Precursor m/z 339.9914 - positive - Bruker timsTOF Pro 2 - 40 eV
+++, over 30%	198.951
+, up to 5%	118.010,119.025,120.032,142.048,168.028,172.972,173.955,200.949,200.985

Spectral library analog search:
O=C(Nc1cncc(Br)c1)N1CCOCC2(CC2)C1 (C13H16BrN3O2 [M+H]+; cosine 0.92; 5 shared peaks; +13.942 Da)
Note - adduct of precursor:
[M+H]+
Formula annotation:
C10H9BrF3N3O2
Fragment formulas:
120.032 C6H4N2O+
Does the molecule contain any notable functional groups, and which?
alcohol, urea, pyridine, trifluoromethyl, aryl bromide
Structural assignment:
N(C(=O)N1CC(O)(C(F)(F)F)C1)c1ccncc1Br
